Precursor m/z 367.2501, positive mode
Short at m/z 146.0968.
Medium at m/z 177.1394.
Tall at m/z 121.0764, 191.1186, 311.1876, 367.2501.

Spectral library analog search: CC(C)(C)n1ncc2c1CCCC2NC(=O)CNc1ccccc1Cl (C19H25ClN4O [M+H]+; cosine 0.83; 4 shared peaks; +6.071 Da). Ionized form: [M+H]+. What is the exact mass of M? 366.2420. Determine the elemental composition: C22H30N4O. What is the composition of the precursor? C22H31N4O+. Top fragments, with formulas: 311.1876 C18H23N4O+; 191.1186 C11H15N2O+; 177.1394 C11H17N2+; 146.0968 C10H12N+; 121.0764 C7H9N2+. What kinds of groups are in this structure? amide, aniline nitrogen, benzene ring, pyrazole. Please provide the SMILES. CC(C)(C)n1ncc2c1CCCC2NC(=O)CN1CCCc2ccccc21. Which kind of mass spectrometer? Bruker timsTOF Pro 2. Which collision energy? 20 eV. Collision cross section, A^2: 187.9.
